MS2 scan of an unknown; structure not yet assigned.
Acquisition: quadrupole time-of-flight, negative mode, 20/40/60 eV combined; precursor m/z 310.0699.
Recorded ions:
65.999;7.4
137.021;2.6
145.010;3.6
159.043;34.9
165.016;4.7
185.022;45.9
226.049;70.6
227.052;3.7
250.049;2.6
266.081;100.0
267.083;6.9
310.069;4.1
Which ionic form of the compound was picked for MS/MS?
[M-H]-
Give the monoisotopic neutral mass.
311.0769
Elemental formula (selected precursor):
C15H11F3NO3-
Product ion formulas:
266.081 C14H11F3NO-, 226.049 C11H7F3NO-
m/z 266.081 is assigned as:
C14H11F3NO-
Loss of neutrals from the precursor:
CO2 (carbon dioxide) to 266.081
Predicted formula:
C15H12F3NO3
From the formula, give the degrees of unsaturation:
9
Which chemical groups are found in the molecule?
carboxylic acid, amide, benzene ring, trifluoromethyl, alkyne
What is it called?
1-({3-[4-(trifluoromethyl)phenyl]prop-2-yn-1-yl}carbamoyl)cyclopropane-1-carboxylic acid
Proposed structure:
O=C(O)C1(C(=O)NCC#Cc2ccc(C(F)(F)F)cc2)CC1
